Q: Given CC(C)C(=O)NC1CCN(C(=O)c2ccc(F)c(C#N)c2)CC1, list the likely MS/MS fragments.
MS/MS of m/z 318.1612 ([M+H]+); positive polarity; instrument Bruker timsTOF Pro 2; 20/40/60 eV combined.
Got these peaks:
71.049 26 C4H7O+
100.019 82
120.025 315 C7H3FN+
148.020 999 C8H3FNO+
177.046 71 C9H6FN2O+
231.093 567 C13H12FN2O+
248.120 889 C13H15FN3O+
318.161 192 C17H21FN3O2+
